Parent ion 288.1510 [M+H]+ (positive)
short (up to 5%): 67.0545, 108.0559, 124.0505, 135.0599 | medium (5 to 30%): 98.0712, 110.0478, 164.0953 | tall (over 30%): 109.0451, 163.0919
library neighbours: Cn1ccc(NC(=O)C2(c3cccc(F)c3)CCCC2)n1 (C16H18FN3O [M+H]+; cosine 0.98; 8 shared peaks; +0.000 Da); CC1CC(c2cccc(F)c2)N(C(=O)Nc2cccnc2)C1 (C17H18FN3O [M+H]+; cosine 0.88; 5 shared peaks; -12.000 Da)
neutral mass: 287.1434
formula: C16H18FN3O
diagnostic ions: 109.0451 = fluorobenzyl
smiles: Cn1ccc(NC(=O)C2(c3ccccc3F)CCCC2)n1
instrument: Bruker timsTOF Pro 2
collision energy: 40 eV
ccs: 166.3
